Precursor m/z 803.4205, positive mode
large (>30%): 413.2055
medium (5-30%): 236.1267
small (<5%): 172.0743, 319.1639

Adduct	[2M+Na]+
Neutral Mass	390.2155
Formula	C21H30N2O5
Fragments	413.2055 C21H30N2NaO5+; 319.1639 C15H24N2NaO4+
Smiles	CC(C)(C)C(=O)N1CCC(C(=O)NC(C)(COc2ccccc2)C(=O)O)CC1
Instrument	Bruker timsTOF Pro 2
Collision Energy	20/40/60 eV combined
Ccs	278.6
